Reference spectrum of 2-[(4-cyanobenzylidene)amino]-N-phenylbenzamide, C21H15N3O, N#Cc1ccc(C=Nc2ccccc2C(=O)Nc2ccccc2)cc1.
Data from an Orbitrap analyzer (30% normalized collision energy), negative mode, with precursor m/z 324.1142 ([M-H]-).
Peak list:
102.0344|28 C7H4N-, 221.0719|14 C14H9N2O-, 232.0642|100 C15H8N2O-
